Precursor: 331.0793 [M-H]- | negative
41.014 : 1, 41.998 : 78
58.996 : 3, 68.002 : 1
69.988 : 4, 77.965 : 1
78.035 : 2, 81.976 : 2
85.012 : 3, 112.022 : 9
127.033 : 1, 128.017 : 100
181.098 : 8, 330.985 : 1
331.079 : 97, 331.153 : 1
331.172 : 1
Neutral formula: C13H20N2O4S2. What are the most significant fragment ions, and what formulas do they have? 128.017 C5H6NOS-, 112.022 C5H6NS-, 41.998 CNO-. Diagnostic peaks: 41.998 = cyanate. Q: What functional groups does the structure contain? amide, sulfonamide, thiazole. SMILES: Cc1nc(S(=O)(=O)NC(=O)CCC2CCOCC2)sc1C. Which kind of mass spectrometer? Orbitrap ID-X, MSn scans merged into one pseudo-MS2. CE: merged NCE 20/40/45/60.
